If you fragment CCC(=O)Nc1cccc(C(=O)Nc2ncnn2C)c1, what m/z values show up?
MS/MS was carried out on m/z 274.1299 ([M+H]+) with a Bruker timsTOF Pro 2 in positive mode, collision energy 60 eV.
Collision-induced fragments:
tall (above 30% of base peak)	77.0392,92.0502,133.0526
medium (5-30%)	65.0394,91.0551,103.0547,104.0509,105.0578,120.0814,131.0733,148.0763
